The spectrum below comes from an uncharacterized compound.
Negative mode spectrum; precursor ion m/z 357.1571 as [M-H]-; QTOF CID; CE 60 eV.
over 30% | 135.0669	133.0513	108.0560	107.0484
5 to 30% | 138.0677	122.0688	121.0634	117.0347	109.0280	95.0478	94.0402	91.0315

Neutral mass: 358.1641
Note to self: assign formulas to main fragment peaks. 138.0677 C6H8N3O-, 133.0513 C6H5N4-, 117.0347 C8H5O-, 109.0280 C6H5O2-, 108.0560 C5H6N3-, 107.0484 C7H7O-, 94.0402 C4H4N3-, 91.0315 C5H3N2-
Chemical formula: C18H22N4O4
Unsaturation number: 10
Suggested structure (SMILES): COC1CN(C(=O)C(C)(C)c2ccc3c(c2)OCO3)CC1c1c[nH]nn1
